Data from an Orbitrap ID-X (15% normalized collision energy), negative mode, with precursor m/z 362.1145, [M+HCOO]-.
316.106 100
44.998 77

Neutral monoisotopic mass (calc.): 317.1164. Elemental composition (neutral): C19H15N3O2.
